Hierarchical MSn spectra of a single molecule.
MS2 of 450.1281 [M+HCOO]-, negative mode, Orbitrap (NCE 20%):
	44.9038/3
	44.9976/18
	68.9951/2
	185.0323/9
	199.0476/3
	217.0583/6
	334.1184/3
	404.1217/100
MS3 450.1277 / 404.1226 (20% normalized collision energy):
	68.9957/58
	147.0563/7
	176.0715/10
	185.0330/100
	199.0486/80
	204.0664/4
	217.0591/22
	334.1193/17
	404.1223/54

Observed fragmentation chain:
C21H19F3N3O5-, minus CH2O2 gives C20H17F3N3O3-
1. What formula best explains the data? C20H18F3N3O3
2. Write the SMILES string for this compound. O=C(Cn1c(C(F)(F)F)nc2ccccc21)NCc1ccc2c(c1)OCCCO2
3. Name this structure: N-[(3,4-DIHYDRO-2H-1,5-BENZODIOXEPIN-7-YL)METHYL]-2-[2-(TRIFLUOROMETHYL)-1H-1,3-BENZODIAZOL-1-YL]ACETAMIDE
